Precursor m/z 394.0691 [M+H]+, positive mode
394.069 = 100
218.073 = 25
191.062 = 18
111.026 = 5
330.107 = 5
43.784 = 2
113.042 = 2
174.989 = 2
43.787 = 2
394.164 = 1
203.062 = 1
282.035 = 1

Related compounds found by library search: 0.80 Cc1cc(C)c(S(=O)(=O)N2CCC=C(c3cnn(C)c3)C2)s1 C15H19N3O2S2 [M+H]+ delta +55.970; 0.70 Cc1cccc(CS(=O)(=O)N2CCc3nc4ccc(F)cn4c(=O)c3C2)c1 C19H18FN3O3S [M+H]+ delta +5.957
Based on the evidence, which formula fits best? C17H16FN3O3S2
Precursor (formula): C17H17FN3O3S2+
Fragmentation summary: 218.073 C11H9FN3O+, 191.062 C10H8FN2O+, 111.026 C6H7S+
Proposed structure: c1(=O)c2c(nc3ccc(F)cn13)CCN(S(=O)(=O)c1ccc(CC)s1)C2
MS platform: Orbitrap ID-X
Which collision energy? 20% (normalized)
